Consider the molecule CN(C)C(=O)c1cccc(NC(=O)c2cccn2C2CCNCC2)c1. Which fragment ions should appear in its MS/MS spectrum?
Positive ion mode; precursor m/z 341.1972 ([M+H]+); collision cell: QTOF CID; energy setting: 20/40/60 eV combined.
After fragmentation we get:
68.050[4.8%](C4H6N+) 80.050[6.1%](C5H6N+) 82.065[75.3%](C5H8N+) 84.081[55.5%](C5H10N+) 90.034[4.5%](C6H4N+) 92.050[3.6%](C6H6N+) 94.029[11.3%](C5H4NO+) 94.066[4.1%](C6H8N+) 96.082[39.6%] 108.082[14.8%](C7H10N+) 120.046[4.7%](C7H6NO+) 146.025[11.6%](C8H4NO2+) 151.124[62.9%](C9H15N2+) 165.103[13.8%](C9H13N2O+) 177.103[42.0%](C10H13N2O+) 191.082[21.2%](C10H11N2O2+) 213.066[3.1%](C12H9N2O2+) 258.123[6.8%](C14H16N3O2+) 296.140[25.5%](C17H18N3O2+) 341.199[100.0%](C19H25N4O2+)
